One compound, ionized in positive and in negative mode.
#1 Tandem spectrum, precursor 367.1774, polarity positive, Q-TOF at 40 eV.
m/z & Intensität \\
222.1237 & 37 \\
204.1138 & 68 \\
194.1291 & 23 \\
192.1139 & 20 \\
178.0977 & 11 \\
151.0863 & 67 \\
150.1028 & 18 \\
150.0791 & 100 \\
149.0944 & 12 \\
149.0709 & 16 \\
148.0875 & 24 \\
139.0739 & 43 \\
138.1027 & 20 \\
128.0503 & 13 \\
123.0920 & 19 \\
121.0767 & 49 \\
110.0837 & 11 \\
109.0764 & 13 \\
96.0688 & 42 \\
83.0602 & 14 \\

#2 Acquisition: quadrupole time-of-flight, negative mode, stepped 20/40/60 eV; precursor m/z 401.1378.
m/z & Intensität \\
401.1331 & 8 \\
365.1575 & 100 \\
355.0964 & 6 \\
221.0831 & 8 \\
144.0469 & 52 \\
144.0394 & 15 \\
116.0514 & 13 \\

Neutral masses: 366.1701 from 367.1774 as [M+H]+; 366.1684 from 401.1378 as [M+Cl]-.
Which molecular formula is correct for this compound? C20H22N4O3
Product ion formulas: from the [M+H]+ precursor, 204.1138 C11H14N3O+, 151.0863 C8H11N2O+, 150.0791 C8H10N2O+, 121.0767 C7H9N2+, 96.0688 C5H8N2+
Putative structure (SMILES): CC(Oc1cnc2ccccc2c1)C(=O)NC1CCOC1c1nccn1C
What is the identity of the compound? (2S)-N-[(2RS,3RS)-2-(1-methyl-1H-imidazol-2-yl)oxolan-3-yl]-2-(quinolin-3-yloxy)propanamide
